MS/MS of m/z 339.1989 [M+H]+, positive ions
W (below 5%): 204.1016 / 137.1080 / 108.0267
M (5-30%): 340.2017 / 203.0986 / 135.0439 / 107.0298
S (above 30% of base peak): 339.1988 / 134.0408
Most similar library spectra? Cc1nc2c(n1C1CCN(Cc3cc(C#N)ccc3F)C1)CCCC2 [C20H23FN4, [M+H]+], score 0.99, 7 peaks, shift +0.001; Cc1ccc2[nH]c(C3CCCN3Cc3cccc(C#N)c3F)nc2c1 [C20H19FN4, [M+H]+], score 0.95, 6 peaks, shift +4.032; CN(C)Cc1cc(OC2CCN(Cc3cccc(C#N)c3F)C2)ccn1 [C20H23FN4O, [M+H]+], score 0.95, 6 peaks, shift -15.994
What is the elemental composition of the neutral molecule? C20H23FN4
Main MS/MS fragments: 203.0986 C12H12FN2+; 137.1080 C8H13N2+; 134.0408 C8H5FN+; 107.0298 C7H4F+
Seeing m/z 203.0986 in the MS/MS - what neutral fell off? C8H12N2
Any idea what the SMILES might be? Cc1nc2c(n1C1CCN(Cc3ccc(F)c(C#N)c3)C1)CCCC2
Which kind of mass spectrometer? Bruker timsTOF Pro 2
Collision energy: 20/40/60 eV combined
CCS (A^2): 178.6
